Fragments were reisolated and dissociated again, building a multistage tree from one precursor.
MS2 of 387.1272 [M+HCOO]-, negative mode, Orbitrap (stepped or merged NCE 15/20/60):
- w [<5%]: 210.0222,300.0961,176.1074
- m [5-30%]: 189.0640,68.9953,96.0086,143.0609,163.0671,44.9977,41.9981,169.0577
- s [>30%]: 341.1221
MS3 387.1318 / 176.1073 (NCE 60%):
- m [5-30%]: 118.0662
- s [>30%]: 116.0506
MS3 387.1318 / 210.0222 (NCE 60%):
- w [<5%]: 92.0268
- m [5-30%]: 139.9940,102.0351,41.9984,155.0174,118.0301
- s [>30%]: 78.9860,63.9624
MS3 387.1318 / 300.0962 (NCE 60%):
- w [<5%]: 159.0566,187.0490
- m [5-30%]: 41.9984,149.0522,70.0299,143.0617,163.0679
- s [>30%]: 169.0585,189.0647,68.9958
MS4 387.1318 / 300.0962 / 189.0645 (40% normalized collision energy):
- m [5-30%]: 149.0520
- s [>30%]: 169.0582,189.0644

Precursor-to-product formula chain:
C16H18F3N4O4-, minus C3H5NO2 gives C13H13F3N3O2-, minus C5H5NO2 gives C8H8F3N2-
Question: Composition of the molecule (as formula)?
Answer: C15H17F3N4O2
Question: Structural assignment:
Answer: Cc1cc(CNC(=O)Cn2nc(C(F)(F)F)c3c2CCCC3)on1
